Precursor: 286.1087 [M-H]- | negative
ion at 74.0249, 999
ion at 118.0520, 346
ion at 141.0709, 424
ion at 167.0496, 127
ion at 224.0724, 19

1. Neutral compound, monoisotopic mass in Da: 287.1158
2. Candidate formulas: C16H17NO4 (+0.8 ppm), C14H22FNS2 (-6.2 ppm), C14H16F3NO2 (+9.3 ppm); 29 CHNOPSFCl formulas within 10 ppm
3. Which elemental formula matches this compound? C16H17NO4
4. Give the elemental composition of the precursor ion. C16H16NO4-
5. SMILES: CC(O)C(NC(=O)Cc1cccc2ccccc12)C(=O)O
6. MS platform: Bruker timsTOF Pro 2
7. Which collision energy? 40 eV
8. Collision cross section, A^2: 171.2
